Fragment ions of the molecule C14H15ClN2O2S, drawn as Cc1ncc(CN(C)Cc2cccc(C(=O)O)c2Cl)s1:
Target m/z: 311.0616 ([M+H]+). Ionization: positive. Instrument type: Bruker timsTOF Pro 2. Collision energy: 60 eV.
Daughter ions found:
ms2 = [(68.0500,3),(70.9956,53),(77.0391,10),(100.0220,5),(105.0341,21),(112.0219,100),(133.0288,25),(169.0054,15)]
CCS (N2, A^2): 169.7
